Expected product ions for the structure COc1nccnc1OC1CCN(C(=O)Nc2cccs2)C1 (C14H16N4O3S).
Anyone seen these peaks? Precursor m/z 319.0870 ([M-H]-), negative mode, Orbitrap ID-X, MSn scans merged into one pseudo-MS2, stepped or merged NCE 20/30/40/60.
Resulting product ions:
41.998 6 CNO-
82.017 31 C3H2N2O-
110.012 100 C4H2N2O2-
125.035 55 C5H5N2O2-
193.043 5 C9H9N2OS-
